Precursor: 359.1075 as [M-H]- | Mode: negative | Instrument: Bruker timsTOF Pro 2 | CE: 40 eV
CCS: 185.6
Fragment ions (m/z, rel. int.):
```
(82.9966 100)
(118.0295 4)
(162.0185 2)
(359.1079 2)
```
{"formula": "C18H20N2O4S", "fragments": "118.0295 C7H4NO-; 82.9966 C4H3S-", "smiles": "COCC1CN(C(=O)c2cccc(NC(=O)c3cccs3)c2)CCO1"}
